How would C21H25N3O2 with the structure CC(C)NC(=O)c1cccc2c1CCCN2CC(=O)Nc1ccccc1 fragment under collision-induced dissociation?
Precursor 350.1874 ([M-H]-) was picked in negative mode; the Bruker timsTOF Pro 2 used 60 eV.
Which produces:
Big peaks, >30%: [92.0505]
Mid-size peaks, 5-30%: [116.0516 132.0442 144.0445 144.0825]
Small peaks, <5%: [201.1043]
